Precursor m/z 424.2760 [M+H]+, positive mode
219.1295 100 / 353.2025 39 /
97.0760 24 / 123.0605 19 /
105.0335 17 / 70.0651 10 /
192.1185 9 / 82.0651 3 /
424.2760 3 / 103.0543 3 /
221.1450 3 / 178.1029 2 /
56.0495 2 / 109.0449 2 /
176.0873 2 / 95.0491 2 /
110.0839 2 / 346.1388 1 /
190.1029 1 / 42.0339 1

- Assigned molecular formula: C26H34FN3O
- What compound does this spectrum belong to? 3-{4-[2-(4-fluorophenyl)-2-(1-pyrrolidinyl)ethyl]-1-piperazinyl}-2-methyl-1-phenyl-1-propanone
- Enter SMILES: CC(CN1CCN(CC(c2ccc(F)cc2)N2CCCC2)CC1)C(=O)c1ccccc1
- Which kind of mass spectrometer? Orbitrap ID-X
- Collision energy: merged NCE 20/30/60
